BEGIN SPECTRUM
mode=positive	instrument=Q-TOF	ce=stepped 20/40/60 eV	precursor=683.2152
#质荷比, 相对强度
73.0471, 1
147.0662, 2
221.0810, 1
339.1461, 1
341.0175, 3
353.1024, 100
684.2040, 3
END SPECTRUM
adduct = [2M+Na]+
formula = C16H15FN4O3
groups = amide, benzene ring, indole, morpholine, aryl fluoride
smiles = c1ccc2[nH]c(C(=O)N3CCOC(c4nnc(C)o4)C3)cc2c1F
